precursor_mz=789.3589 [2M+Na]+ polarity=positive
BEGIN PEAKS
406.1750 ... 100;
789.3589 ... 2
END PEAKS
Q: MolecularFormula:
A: C21H25N3O4
Q: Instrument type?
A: Bruker timsTOF Pro 2
Q: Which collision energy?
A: 20 eV
Q: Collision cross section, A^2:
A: 272.2
